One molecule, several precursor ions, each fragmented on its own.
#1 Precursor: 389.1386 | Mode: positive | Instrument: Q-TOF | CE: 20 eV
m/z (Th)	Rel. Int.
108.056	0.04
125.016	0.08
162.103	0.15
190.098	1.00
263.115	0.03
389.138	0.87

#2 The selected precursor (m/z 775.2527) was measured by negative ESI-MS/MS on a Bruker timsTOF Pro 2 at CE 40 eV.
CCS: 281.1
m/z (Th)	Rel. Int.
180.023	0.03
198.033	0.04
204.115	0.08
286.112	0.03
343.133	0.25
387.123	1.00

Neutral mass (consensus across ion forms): 388.1313 from 389.1386 as [M+H]+; 388.1300 from 775.2527 as [2M-H]-
Molecular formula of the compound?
C19H21ClN4O3
Fragment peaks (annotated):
from the [M+H]+ precursor, 263.115 C12H15N4O3+; 190.098 C10H12N3O+; 162.103 C9H12N3+; 125.016 C7H6Cl+; 108.056 C5H6N3+
Proposed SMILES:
O=C(O)CN(Cc1ccc(Cl)cc1)C(=O)C1CCN(c2cnccn2)CC1
